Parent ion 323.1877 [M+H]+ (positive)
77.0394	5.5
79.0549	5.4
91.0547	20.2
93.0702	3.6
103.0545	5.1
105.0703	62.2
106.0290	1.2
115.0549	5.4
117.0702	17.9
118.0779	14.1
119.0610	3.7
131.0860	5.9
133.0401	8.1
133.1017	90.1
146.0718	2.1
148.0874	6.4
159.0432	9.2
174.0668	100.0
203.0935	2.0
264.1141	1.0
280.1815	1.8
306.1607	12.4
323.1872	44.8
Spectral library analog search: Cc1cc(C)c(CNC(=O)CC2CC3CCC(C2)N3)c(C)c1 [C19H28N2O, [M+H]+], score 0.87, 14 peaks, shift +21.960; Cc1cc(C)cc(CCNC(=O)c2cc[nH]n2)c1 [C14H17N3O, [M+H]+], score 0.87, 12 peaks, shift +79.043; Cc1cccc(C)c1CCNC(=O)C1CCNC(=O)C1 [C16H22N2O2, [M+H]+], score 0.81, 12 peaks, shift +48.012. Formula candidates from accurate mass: C17H27N2O2P (-1.8 ppm), C18H27ClN2O (-2.4 ppm), C19H22N4O (+3.3 ppm); 23 CHNOPSFCl formulas within 10 ppm. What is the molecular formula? C19H22N4O. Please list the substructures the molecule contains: amide, benzene ring, pyrazole. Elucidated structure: CC(C)c1ccc(CNC(=O)c2c[nH]cc2-c2cnn(C)c2)cc1. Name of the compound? 4-(1-methyl-1H-pyrazol-4-yl)-N-{[4-(propan-2-yl)phenyl]methyl}-1H-pyrrole-3-carboxamide. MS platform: Bruker timsTOF Pro 2. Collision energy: 20/40/60 eV combined. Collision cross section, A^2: 185.0.
